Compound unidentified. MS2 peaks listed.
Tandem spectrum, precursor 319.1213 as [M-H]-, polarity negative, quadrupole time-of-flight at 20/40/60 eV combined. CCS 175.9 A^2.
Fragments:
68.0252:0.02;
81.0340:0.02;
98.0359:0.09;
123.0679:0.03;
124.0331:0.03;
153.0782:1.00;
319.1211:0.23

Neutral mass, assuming [M-H]-: 319.1213 + 1.0073 = 320.1286 Da.
formula_candidates=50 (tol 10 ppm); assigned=C15H17FN4O3; error=+0.3 ppm; rdbe=9
Sub-formulas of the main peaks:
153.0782 C6H9N4O-, loss of C9H7FO2
98.0359 C3H4N3O-, loss of C12H12FNO2
Putative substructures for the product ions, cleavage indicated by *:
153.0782 *NC1CCOC1c1ncn[nH]1
98.0359 *OC(*)c1ncn[nH]1
Name: 2-(5-fluoro-2-methoxyphenyl)-N-[(2R,3S)-2-(1H-1,2,4-triazol-5-yl)oxolan-3-yl]acetamide; Formula: C15H17FN4O3; SMILES: c1(F)ccc(OC)c(CC(=O)NC2CCOC2c2ncn[nH]2)c1
